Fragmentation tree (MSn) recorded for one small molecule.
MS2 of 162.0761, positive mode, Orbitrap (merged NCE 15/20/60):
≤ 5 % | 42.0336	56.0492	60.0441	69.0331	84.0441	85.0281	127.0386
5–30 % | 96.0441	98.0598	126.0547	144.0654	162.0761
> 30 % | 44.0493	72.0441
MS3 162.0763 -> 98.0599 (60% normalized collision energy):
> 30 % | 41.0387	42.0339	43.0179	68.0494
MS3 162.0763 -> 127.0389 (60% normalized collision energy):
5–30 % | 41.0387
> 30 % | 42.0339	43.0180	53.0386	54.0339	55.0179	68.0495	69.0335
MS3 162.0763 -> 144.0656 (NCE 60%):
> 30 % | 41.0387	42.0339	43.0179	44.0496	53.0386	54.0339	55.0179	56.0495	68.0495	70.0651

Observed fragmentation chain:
C6H12NO4+ -(CH4O3)-> C5H8NO+
C6H12NO4+ -(H5NO)-> C6H7O3+
C6H12NO4+ -(H2O)-> C6H10NO3+
- Which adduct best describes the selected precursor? [M+H-H2O]+
- MolecularFormula: C6H13NO5
- What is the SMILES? NC1C(O)OC(CO)C(O)C1O
- Identify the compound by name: D-Galactosamine
